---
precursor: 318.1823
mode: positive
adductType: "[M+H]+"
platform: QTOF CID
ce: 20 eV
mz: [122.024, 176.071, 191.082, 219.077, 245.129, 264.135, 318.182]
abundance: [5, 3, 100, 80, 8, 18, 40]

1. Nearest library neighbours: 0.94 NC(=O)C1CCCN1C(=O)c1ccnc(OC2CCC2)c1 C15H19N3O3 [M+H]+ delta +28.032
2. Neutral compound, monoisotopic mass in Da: 317.1739
3. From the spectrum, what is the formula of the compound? C17H23N3O3
4. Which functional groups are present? amide, pyridine, pyrrolidine
5. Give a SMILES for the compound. CN(C)C(=O)C1CCCN1C(=O)c1ccnc(OC2CCC2)c1
6. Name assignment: 1-(2-cyclobutoxypyridine-4-carbonyl)-N,N-dimethylpyrrolidine-2-carboxamide
